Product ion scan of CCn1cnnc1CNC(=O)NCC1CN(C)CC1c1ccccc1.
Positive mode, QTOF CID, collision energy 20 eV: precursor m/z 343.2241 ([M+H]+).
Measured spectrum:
127.0982: 45 C5H11N4+, 153.0775: 26 C6H9N4O+, 172.1125: 8 C12H14N+, 191.1549: 46 C12H19N2+, 217.1341: 61 C13H17N2O+, 343.2247: 100 C18H27N6O+
CCS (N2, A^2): 181.7
